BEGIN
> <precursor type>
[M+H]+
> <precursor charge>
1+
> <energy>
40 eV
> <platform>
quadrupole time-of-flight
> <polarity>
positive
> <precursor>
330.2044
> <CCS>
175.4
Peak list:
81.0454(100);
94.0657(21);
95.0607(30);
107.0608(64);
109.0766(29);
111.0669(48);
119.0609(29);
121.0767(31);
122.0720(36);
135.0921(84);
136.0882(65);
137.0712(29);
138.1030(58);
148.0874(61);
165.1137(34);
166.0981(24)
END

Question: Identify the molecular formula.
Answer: C16H23N7O
Question: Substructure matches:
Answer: secondary amine; pyrazole
Question: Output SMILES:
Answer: c1cc(C2OCCC2NCc2nnnn2C2CC2)n(CC2CC2)n1
